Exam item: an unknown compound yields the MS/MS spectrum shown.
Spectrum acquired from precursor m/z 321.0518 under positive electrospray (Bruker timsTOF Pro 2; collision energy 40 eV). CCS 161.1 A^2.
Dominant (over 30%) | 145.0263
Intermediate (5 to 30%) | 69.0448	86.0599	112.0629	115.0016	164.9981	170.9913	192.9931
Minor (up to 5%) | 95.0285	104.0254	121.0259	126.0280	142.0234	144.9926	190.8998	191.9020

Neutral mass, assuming [M+H]+: 321.0518 - 1.0073 = 320.0445 Da.
Taking C12H11F3N2O3S from the 96 candidates at 10 ppm (+0.9 ppm error, RDBE 7).
Fragment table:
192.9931 C7H4F3OS+, loss of C5H8N2O2
170.9913 C7H4FO2S+, loss of C5H8F2N2O
164.9981 C6H4F3S+, loss of C6H8N2O3
145.0263 C7H4F3+, loss of C5H8N2O3S
126.0280 C7H4F2+, loss of C5H8FN2O3S
112.0629 C5H8N2O+, loss of C7H4F3O2S
69.0448 C3H5N2+, loss of C9H7F3O3S
Structural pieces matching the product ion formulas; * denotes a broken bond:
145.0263 *c1ccccc1C(F)(F)F
112.0629 *Nc1c(C)noc1C
Conclusion: N-(3,5-dimethyl-1,2-oxazol-4-yl)-2-(trifluoromethyl)benzene-1-sulfonamide, C12H11F3N2O3S, Cc1noc(C)c1NS(=O)(=O)c1ccccc1C(F)(F)F.
